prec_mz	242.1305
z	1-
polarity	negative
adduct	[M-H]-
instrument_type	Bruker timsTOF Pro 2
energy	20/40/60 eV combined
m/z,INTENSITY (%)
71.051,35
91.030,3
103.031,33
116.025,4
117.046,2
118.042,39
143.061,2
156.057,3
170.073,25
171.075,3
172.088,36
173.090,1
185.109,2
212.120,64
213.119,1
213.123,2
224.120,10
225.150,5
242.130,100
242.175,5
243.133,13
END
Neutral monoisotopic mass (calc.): 243.1372. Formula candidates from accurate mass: C6H19ClFN7 (+1.3 ppm), C11H18FN3O2 (-2.2 ppm), C14H17N3O (+2.5 ppm), C12H22NO2P (-4.3 ppm), C13H22ClNO (-5.0 ppm); 8 CHNOPSFCl formulas within 10 ppm. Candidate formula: C14H17N3O. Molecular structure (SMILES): CC1(C)C(Nc2ccc(C#N)nc2)C2CCOC21.
